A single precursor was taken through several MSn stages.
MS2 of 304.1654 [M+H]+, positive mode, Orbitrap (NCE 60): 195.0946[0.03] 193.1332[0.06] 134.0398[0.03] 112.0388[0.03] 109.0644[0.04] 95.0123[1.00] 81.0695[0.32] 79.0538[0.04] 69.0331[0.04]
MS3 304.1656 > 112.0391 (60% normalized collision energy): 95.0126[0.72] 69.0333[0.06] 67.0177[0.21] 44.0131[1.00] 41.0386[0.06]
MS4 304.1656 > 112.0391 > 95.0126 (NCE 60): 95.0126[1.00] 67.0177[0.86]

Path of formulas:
C16H22N3O3+ -(C11H16N2O)-> C5H6NO2+ -(H3N)-> C5H3O2+
Q: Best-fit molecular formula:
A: C16H21N3O3
Q: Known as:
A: N-{1-[3-(PROPAN-2-YL)-1,2,4-OXADIAZOL-5-YL]CYCLOHEXYL}FURAN-3-CARBOXAMIDE
Q: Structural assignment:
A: C1CCC(NC(=O)c2ccoc2)(c2nc(C(C)C)no2)CC1
